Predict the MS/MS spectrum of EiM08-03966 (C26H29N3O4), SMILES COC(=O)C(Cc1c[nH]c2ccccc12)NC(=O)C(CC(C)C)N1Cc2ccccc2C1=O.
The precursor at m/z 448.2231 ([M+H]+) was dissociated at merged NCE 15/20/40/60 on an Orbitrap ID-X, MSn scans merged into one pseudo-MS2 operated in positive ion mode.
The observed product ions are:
65.0385|0.08 C5H5+
91.0541|0.25 C7H7+
119.0491|0.09 C8H7O+
132.0443|0.08 C8H6NO+
146.0599|0.67 C9H8NO+
160.0756|0.31 C10H10NO+
202.1226|1.00 C13H16NO+
230.1174|0.58 C14H16NO2+
